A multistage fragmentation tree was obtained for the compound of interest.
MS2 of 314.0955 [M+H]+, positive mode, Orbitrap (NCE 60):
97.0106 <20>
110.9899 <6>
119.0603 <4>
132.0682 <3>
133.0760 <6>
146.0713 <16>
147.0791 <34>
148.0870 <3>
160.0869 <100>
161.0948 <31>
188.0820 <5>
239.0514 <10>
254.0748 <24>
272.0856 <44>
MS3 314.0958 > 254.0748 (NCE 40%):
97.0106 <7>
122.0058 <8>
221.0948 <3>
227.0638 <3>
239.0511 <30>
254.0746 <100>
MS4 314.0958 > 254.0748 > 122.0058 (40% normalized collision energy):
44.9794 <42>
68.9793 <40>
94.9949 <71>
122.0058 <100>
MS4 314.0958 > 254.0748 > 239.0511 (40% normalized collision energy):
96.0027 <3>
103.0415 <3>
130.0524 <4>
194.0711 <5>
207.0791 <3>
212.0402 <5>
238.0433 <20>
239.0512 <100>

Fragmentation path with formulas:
C16H16N3O2S+ -(C2H4O2)-> C14H12N3S+ -(CH3)-> C13H9N3S+
{"formula": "C16H15N3O2S", "smiles": "CC(=O)N=c1n(C)c2ccccc2n1CC(=O)c1cccs1"}
